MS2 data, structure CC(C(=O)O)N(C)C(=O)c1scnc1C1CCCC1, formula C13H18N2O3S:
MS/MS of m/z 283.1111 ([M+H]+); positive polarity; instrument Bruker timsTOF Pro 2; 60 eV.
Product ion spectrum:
strong (>30%): 77.039 91.055 92.053 97.011 98.007 112.022 154.069
medium (5-30%): 79.055 81.071 85.011 93.071 102.056 118.066 119.050 120.081 122.097 124.022 136.022 152.053 167.028
